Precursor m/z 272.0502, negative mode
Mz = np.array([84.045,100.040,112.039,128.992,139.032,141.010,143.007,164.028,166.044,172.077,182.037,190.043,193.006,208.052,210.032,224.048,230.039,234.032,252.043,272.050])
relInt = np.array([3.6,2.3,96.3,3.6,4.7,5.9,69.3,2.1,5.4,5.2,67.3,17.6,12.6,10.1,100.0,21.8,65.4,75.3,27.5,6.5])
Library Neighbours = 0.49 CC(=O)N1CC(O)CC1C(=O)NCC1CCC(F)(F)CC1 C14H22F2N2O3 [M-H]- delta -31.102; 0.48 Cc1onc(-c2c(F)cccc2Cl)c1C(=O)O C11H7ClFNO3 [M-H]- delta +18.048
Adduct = [M-H]-
Candidate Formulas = C12H13ClFNO3 (+2.5 ppm), C8H12ClN7S (+4.2 ppm), C14H12NO3P (+7.3 ppm), C9H17ClFNO3S (-9.9 ppm); 35 CHNOPSFCl formulas within 10 ppm
Formula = C12H13ClFNO3
Smiles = CC(=O)N(Cc1c(F)cccc1Cl)C(C)C(=O)O
Instrument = Bruker timsTOF Pro 2
Collision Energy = 20 eV
Ccs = 180.5
